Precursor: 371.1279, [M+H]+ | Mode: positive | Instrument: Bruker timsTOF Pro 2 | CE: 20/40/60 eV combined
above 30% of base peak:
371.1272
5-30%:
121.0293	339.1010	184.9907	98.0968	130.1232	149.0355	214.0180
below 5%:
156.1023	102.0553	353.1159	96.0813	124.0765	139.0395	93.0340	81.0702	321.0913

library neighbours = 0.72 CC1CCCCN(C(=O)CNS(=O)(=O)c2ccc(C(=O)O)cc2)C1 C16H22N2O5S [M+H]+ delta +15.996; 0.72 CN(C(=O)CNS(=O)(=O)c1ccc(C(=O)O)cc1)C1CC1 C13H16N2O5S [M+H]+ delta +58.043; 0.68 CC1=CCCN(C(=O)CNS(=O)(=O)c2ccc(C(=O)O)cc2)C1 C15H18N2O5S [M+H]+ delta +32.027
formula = C16H22N2O6S
smiles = COCC1CCCN(C(=O)CNS(=O)(=O)c2ccc(C(=O)O)cc2)C1
